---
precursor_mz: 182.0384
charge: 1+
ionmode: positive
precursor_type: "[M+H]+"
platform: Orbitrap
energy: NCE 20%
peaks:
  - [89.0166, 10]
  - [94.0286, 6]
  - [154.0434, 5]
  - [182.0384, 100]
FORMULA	C7H7N3OS
SMILES	CSc1n[nH]c(-c2ccco2)n1
